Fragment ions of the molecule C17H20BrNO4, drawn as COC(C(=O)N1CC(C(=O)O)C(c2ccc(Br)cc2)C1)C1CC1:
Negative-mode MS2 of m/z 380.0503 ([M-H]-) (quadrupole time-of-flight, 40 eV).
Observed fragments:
78.919 100 Br-
128.071 15 C6H10NO2-
194.981 10 C9H8Br-
